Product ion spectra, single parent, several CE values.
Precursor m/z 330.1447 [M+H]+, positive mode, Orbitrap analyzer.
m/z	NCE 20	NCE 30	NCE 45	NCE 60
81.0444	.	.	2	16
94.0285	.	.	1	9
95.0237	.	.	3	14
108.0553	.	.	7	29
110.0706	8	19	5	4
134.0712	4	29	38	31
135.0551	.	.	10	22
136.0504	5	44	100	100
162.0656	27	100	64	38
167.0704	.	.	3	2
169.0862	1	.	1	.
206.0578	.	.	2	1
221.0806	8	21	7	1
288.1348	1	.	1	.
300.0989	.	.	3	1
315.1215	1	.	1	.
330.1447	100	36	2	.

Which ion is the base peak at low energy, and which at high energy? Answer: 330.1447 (C17H20N3O4+) and 136.0504 (C6H6N3O+), respectively.
fragments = 221.0806 C12H13O4+; 162.0656 C8H8N3O+; 136.0504 C6H6N3O+; 135.0551 C7H7N2O+; 134.0712 C7H8N3+; 110.0706 C5H8N3+; 108.0553 C5H6N3+
formula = C17H19N3O4
name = 2-amino-7-(3,4,5-trimethoxyphenyl)-7,8-dihydroquinazolin-5(6H)-one
smiles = c1(N)ncc2c(n1)CC(c1cc(OC)c(OC)c(OC)c1)CC2=O
